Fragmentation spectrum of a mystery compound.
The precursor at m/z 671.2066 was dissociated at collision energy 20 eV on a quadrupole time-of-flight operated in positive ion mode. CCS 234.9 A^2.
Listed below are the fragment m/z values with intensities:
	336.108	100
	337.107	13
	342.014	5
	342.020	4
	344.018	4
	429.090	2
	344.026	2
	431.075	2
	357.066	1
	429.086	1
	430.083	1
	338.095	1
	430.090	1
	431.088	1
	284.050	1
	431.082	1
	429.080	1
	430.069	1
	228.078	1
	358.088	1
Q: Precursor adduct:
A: [2M+H]+
Q: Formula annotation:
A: C17H18FNO3S
Q: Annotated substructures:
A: amide, sulfone, benzene ring, aryl fluoride
Q: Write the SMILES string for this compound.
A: CC(C)S(=O)(=O)Cc1cccc(NC(=O)c2cccc(F)c2)c1
